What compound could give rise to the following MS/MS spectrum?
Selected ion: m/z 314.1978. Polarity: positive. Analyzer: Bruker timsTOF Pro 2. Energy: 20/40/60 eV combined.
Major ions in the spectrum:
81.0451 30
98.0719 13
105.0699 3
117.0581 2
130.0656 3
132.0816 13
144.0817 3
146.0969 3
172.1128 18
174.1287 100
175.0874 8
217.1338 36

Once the [M+H]+ adduct is accounted for, M = 314.1978 - 1.0073 = 313.1905 Da.
Filtering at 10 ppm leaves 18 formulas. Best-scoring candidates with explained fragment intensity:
C17H23N5O +0.8 ppm, 100%
C14H24FN5O2 -2.8 ppm, 71%
C15H28N3O2P -4.4 ppm, 71%
C10H28N5O4P +8.4 ppm, 67%
C14H27N5OS -9.9 ppm, 71%
best_formula=C17H23N5O ppm_error=+0.8 rdbe=9
Breaking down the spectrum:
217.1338 C13H17N2O+, loss of C4H7N3
174.1287 C12H16N+, loss of C5H8N4O
172.1128 C12H14N+, loss of C5H10N4O
98.0719 C4H8N3+, loss of C13H16N2O
81.0451 C4H5N2+, loss of C13H19N3O
Top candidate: 3-[(1H-pyrazol-3-yl)methyl]-1-{1-[3-(pyrrolidin-1-yl)phenyl]ethyl}urea, C17H23N5O, SMILES CC(NC(=O)NCc1cc[nH]n1)c1cccc(N2CCCC2)c1
